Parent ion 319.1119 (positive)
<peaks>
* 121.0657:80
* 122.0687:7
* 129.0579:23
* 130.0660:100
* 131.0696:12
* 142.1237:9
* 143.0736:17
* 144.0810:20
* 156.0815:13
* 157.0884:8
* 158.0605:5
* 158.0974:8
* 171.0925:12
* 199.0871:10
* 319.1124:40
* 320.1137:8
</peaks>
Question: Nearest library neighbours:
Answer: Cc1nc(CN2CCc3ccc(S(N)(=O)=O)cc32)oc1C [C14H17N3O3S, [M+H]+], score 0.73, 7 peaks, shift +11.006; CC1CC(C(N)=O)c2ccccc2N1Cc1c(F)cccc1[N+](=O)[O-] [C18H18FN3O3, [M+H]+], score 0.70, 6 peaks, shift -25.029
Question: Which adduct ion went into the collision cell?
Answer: [M+H]+
Question: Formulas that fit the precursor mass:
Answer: C16H16ClFN4 (-0.4 ppm), C11H21F2O6P (+0.8 ppm), C16H18N2O3S (+2.5 ppm), C8H14F4N6O3 (-5.4 ppm), C13H22N2O3S2 (-8.1 ppm); 65 CHNOPSFCl formulas within 10 ppm
Question: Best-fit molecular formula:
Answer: C16H18N2O3S
Question: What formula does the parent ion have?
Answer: C16H19N2O3S+
Question: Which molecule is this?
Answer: 2,3-dimethyl-4-(quinoline-4-carbonyl)-1lambda6-thiomorpholine-1,1-dione
Question: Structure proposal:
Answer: CC1C(C)S(=O)(=O)CCN1C(=O)c1ccnc2ccccc12
Question: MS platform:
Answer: Bruker timsTOF Pro 2
Question: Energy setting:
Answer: 40 eV
Question: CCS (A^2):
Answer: 175.4
